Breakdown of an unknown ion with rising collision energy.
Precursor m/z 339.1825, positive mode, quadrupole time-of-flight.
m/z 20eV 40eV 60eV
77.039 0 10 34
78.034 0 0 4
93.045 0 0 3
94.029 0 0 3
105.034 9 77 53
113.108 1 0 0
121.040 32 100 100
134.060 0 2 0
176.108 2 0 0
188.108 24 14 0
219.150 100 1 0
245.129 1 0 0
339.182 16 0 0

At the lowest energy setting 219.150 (C13H19N2O+) is the base peak; at the highest, 121.040 (C6H5N2O+) is.
ADDUCT	[M+H]+
FRAGMENTS	219.150 C13H19N2O+, 188.108 C12H14NO+, 121.040 C6H5N2O+, 105.034 C7H5O+, 77.039 C6H5+
FORMULA	C19H22N4O2
SMILES	N1(C(=O)c2ccccc2)CCC(N(C)C(=O)Nc2cccnc2)CC1
